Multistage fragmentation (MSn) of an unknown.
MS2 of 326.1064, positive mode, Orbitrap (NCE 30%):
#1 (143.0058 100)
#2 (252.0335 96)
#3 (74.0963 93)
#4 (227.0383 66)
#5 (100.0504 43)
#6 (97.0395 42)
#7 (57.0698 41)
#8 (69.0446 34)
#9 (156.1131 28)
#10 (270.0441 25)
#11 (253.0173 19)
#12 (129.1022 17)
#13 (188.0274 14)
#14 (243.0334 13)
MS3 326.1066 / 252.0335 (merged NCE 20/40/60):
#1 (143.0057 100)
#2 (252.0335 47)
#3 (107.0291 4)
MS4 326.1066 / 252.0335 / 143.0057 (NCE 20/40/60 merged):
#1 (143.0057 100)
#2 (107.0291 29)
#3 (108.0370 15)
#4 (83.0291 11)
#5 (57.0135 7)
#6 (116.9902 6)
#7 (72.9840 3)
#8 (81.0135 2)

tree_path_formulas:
C15H18ClFN3O2+, minus C4H10O gives C11H8ClFN3O+, minus C4H3N3O gives C7H5ClF+
Question: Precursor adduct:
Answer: [M+H]+
Question: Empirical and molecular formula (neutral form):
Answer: C15H17ClFN3O2
Question: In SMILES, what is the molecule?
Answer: c1cc(Cc2nc(CC(=O)NCCCC)no2)c(Cl)cc1F
